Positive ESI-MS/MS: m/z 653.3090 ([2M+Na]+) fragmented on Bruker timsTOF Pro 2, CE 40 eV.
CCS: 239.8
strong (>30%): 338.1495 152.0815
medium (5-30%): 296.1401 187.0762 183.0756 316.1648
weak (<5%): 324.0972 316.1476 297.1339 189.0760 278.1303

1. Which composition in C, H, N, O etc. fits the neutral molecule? C17H21N3O3
2. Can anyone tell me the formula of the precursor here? C34H42N6NaO6+
3. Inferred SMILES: CC1Cc2ccccc2N1C(=O)CCCN1C(=O)CN(C)C1=O
